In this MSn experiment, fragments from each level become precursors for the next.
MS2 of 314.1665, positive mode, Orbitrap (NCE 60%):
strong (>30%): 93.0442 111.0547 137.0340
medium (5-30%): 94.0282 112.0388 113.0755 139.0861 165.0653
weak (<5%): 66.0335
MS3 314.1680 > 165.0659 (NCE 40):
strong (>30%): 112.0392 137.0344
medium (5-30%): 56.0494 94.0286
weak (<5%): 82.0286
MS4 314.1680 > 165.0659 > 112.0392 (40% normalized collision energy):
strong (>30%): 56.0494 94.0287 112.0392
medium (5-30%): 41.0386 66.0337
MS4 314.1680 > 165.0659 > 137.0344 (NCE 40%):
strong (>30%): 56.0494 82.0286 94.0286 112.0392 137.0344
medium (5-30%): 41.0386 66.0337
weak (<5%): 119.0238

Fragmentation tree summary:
C15H22F2N3O2+ -(C7H13F2N)-> C8H9N2O2+ -(C3H3N)-> C5H6NO2+
C15H22F2N3O2+ -(C7H13F2N)-> C8H9N2O2+ -(C2H4)-> C6H5N2O2+
ADDUCT: [M+H]+
FORMULA: C15H21F2N3O2
SMILES: CCOc1cccc(NC(=O)NC2(C)CCC(F)(F)CC2)n1
